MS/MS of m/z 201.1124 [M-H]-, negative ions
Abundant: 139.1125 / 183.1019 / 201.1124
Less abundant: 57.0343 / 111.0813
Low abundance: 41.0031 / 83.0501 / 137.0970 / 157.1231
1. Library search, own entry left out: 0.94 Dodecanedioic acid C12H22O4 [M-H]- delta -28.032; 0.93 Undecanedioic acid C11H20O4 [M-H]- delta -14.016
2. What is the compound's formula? C10H18O4
3. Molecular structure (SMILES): O=C(O)CCCCCCCCC(=O)O
4. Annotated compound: sebacic acid
5. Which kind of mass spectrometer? Orbitrap ID-X, MSn scans merged into one pseudo-MS2
6. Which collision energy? NCE 20/30/40/60 merged
